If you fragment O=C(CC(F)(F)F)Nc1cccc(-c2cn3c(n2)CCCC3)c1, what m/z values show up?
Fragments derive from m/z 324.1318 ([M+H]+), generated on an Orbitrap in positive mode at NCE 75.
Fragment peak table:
[{186.115, 100} [C12H14N2+]; {213.126, 43}; {212.118, 26} [C13H14N3+]; {198.066, 24} [C11H8N3O+]; {131.061, 20}; {240.113, 19} [C14H14N3O+]; {199.074, 19}; {145.076, 16}; {197.108, 15} [C13H13N2+]; {134.060, 12} [C8H8NO+]; {172.087, 12} [C10H10N3+]; {133.076, 11}; {118.065, 10} [C8H8N+]; {283.093, 10} [C13H12F3N3O+]; {185.108, 10} [C12H13N2+]; {132.068, 10}]
